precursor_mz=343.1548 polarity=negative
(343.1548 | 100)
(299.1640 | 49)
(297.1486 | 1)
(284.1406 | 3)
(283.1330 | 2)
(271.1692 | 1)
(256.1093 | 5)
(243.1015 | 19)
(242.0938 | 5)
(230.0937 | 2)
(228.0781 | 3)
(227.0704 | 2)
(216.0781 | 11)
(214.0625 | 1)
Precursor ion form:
[M-H]-
Determine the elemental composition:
C20H24O5
Assigned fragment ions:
299.1640 C19H23O3-, 256.1093 C16H16O3-, 243.1015 C15H15O3-, 242.0938 C15H14O3-, 216.0781 C13H12O3-
What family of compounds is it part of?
Prenol lipids / Terpene lactones
Connectivity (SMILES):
CC(C)c1cc2c(c(O)c1O)C13CCCC(C)(C)C1C(OC3=O)C2=O
Assigned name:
Galdosol
source_family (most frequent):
Lamiaceae
Which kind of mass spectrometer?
Orbitrap ID-X
Which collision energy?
stepped or merged NCE 20/60
